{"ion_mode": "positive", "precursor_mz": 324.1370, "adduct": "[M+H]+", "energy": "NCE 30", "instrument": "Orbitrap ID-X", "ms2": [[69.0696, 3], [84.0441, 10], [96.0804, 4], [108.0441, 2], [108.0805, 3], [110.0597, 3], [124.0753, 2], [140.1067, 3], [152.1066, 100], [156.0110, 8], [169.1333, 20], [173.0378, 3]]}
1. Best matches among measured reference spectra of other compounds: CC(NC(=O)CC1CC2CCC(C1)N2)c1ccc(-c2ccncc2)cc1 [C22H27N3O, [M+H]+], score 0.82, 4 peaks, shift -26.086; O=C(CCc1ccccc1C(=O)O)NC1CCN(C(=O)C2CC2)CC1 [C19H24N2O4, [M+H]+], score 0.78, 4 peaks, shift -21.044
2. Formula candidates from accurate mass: C12H19F2N3O5 (+1.4 ppm), C15H21N3O3S (-2.0 ppm), C15H19ClFN5 (-4.9 ppm); 20 CHNOPSFCl formulas within 5 ppm
3. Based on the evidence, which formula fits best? C15H21N3O3S
4. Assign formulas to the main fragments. 169.1333 C9H17N2O+; 156.0110 C6H6NO2S+; 152.1066 C9H14NO+; 110.0597 C6H8NO+; 96.0804 C6H10N+; 84.0441 C4H6NO+; 69.0696 C5H9+
5. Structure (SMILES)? O=C(NS(=O)(=O)Cc1ccccn1)C1CC1C1CCNCC1
